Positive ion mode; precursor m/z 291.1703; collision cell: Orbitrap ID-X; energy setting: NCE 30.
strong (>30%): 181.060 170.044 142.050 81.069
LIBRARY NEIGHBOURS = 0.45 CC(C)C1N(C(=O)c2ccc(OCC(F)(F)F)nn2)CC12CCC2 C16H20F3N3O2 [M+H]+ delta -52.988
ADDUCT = [M+H]+
FORMULA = C16H22N2O3
RDBE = 7
GROUPS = amide, methoxy, pyridine
SMILES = c1(C(=O)NC2CC2C2CCCCC2)cc(=O)c(OC)c[nH]1
